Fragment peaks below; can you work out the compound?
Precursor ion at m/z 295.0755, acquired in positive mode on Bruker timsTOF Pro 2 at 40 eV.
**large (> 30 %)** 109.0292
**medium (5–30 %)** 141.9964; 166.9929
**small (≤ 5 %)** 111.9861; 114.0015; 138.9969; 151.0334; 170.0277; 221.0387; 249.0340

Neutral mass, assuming [M+H]+: 295.0755 - 1.0073 = 294.0682 Da.
Exam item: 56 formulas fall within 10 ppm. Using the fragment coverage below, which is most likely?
C12H12FN4O2P +0.1 ppm, 100%
C13H14N2O4S +2.7 ppm, 100%
C8H15ClN6O2S +5.6 ppm, 100%
Fragment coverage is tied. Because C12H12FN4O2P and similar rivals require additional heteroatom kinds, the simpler C13H14N2O4S is chosen (+2.7 ppm; RDBE 8).
Interpreting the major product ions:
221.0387 C10H9N2O2S+, loss of C3H6O2 (methyl acetate or propionic acid)
166.9929 C6H3N2O2S+, loss of C7H12O2
141.9964 C5H4NO2S+, loss of C8H11NO2
138.9969 C5H3N2OS+, loss of C8H12O3
109.0292 C6H5O2+, loss of C7H10N2O2S
Pretty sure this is O=C(NCc1nc(C(=O)OCC)cs1)c1ccc(C)o1 - formula checks out as C13H14N2O4S.
